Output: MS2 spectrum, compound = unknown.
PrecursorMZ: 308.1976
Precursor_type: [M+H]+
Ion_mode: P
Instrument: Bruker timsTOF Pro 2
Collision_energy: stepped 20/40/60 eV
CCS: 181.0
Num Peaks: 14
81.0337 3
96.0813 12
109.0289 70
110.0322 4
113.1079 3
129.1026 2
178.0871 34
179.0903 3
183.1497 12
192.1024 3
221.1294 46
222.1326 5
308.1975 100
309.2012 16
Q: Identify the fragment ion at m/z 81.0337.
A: C5H5O+
Q: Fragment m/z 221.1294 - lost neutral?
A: C4H9NO
Q: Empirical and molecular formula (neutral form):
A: C16H25N3O3
Q: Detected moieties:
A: amide; tertiary amine; piperidine; furan
Q: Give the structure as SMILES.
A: N(CCC)C(=O)CN1CCC(NC(=O)c2coc(C)c2)CC1
